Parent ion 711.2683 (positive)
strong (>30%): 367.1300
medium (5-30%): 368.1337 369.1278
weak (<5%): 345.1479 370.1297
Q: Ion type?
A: [2M+Na]+
Q: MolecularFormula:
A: C18H21ClN4O
Q: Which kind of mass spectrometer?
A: Bruker timsTOF Pro 2
Q: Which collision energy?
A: 20/40/60 eV combined
Q: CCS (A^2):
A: 250.4
